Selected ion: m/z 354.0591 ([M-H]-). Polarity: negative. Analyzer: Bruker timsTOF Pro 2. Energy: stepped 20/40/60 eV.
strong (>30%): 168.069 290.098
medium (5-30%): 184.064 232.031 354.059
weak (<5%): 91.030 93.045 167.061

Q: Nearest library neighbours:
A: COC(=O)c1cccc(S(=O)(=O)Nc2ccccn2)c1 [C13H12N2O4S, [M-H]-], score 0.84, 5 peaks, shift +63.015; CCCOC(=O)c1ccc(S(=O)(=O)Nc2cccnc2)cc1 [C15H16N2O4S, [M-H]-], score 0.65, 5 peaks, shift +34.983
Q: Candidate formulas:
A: C14H17N3O4S2 (+0.9 ppm), C7H14F5N7S2 (-2.4 ppm), C11H15F6NO3S (-3.7 ppm), C12H22NO5PS2 (-3.7 ppm); 117 CHNOPSFCl formulas within 10 ppm
Q: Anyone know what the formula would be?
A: C14H17N3O4S2
Q: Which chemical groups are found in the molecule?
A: sulfonamide; benzene ring; pyridine
Q: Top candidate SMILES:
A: CCN(C)S(=O)(=O)c1ccc(S(=O)(=O)Nc2ccccn2)cc1
